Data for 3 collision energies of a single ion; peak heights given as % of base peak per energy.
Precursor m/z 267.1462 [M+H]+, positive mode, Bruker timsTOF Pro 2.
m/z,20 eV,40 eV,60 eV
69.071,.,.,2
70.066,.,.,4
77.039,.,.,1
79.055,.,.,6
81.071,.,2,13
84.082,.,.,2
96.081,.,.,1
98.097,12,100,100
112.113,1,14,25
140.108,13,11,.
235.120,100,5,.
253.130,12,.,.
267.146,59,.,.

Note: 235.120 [C11H15N4O2+] is the top peak at low CE, replaced by 98.097 [C6H12N+] once the energy is high.
Q: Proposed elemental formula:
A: C12H18N4O3
Q: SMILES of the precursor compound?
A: C1CCCCN(C(=O)Cn2cnc(C(=O)OC)n2)C1
